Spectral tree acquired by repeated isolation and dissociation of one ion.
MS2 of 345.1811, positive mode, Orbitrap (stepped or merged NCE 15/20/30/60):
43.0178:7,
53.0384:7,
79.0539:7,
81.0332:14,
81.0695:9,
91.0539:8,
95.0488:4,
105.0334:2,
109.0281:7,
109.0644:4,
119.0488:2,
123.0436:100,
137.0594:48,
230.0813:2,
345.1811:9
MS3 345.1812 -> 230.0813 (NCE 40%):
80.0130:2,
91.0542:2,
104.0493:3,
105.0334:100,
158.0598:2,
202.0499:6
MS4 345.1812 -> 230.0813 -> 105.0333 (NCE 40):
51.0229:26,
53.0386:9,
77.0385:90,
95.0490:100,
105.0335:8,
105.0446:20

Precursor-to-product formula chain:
C19H25N2O4+ -(C6H13NO)-> C13H12NO3+ -(C6H7NO2)-> C7H5O+
Adduct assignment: [M+H]+. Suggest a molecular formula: C19H24N2O4. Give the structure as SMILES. CCCc1occc1C(=O)N1CCN(C(=O)c2cc(C)oc2C)CC1.
